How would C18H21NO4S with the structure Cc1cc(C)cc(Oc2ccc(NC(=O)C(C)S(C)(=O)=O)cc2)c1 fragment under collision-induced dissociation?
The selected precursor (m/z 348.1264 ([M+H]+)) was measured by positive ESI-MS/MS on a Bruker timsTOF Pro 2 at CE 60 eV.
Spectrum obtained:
77.0398 245 C6H5+
91.0550 380 C7H7+
93.0592 999
103.0549 201 C8H7+
105.0708 484 C8H9+
108.0452 664 C6H6NO+
118.0663 380 C8H8N+
119.0733 323 C8H9N+
121.0660 182 C8H9O+
153.0713 227 C12H9+
154.0771 311 C12H10+
170.0979 318 C12H12N+
180.0820 346 C13H10N+
213.1153 204
225.1279 174
250.1236 420 C17H16NO+
